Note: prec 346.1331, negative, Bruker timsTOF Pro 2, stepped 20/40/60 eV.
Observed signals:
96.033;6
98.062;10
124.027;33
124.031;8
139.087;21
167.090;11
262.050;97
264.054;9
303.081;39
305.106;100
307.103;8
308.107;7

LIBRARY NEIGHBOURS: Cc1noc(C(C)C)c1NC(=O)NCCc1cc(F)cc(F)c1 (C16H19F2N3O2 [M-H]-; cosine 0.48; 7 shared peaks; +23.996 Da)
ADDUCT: [M-H]-
FORMULA: C18H22ClN3O2
FRAGMENTS: 303.081 C15H14ClN3O2-, 98.062 C5H8NO-
SMILES: Cc1noc(C(C)C)c1NC(=O)NC1CC(c2ccc(Cl)cc2)C1
